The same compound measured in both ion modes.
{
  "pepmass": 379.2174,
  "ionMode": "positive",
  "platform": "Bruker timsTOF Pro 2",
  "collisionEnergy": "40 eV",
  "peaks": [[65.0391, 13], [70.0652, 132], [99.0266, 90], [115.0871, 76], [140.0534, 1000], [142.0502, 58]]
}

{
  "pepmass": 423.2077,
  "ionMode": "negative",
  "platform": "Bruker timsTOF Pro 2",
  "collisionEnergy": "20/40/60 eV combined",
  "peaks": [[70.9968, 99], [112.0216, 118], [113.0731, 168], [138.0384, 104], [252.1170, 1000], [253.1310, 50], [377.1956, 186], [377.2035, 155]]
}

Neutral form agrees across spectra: 378.2101 from 379.2174 as [M+H]+; 378.2095 from 423.2077 as [M+HCOO]-.
formula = C19H30N4O2S
fragments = from the [M+HCOO]- precursor, 377.2035 C19H29N4O2S-, 252.1170 C12H18N3OS-, 138.0384 C7H8NS-, 113.0731 C5H9N2O-, 112.0216 C5H6NS-
smiles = Cc1nc(C)c(C(C)NC(=O)C2CCCN2C(=O)NC2CCCCC2)s1
